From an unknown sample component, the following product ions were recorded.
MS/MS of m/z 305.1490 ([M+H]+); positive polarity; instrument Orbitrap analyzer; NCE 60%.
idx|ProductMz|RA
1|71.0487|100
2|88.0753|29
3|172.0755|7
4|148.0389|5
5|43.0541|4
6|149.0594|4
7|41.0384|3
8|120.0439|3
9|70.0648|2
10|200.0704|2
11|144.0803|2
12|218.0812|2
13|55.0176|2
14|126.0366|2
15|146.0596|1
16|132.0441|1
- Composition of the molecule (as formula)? C16H20N2O4
- Resolved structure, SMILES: O=C(Nc1ccccc1C(=O)N1CCOCC1)C1CCCO1
